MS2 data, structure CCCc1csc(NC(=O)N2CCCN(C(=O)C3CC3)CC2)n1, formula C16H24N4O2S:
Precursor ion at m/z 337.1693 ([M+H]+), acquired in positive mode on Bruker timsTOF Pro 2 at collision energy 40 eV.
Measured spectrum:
69.034	4 <C4H5O+>
98.060	2 <C5H8NO+>
101.108	36 <C5H13N2+>
126.092	25 <C7H12NO+>
140.004	5 <C5H4N2OS+>
169.044	100 <C7H9N2OS+>
169.134	25 <C9H17N2O+>
171.041	5
Collision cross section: 175.9
